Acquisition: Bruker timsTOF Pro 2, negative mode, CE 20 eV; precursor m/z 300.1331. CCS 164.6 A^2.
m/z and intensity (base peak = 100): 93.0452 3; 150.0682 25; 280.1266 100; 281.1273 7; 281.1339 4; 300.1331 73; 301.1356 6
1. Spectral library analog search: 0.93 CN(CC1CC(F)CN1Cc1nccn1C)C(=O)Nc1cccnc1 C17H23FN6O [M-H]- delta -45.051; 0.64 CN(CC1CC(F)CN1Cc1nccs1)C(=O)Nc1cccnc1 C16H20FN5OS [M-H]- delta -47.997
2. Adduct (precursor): [M-H]-
3. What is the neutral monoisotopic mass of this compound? 301.1402
4. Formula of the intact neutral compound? C14H18F3N3O
5. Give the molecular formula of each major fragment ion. 280.1266 C14H16F2N3O-; 150.0682 C7H8N3O-
6. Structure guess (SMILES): C1CC(Nc2ncccc2C(=O)NC)CC(C(F)(F)F)C1
